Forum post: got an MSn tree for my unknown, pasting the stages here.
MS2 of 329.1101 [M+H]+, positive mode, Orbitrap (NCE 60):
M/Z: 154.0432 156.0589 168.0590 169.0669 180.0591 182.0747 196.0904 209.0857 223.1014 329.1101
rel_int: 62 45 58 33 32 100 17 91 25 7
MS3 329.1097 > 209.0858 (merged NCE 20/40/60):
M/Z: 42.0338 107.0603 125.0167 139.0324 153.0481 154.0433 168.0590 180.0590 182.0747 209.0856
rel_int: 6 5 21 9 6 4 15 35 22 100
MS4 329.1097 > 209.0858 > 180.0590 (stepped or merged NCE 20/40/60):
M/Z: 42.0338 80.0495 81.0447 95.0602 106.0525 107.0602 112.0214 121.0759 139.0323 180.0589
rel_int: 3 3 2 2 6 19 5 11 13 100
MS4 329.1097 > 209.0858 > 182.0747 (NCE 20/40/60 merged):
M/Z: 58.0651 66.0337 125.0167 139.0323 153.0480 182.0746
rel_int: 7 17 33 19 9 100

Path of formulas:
C13H21N4O2S2+ -(C4H8O2S)-> C9H13N4S+ -(CH3N)-> C8H10N3S+
C13H21N4O2S2+ -(C4H8O2S)-> C9H13N4S+ -(CHN)-> C8H12N3S+
Q: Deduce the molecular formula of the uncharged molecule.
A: C13H20N4O2S2
Q: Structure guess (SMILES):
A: CSc1nc(C)cc(N2CCN(S(=O)(=O)C3CC3)CC2)n1
Q: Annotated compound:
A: 4-[4-(cyclopropanesulfonyl)piperazin-1-yl]-6-methyl-2-(methylsulfanyl)pyrimidine
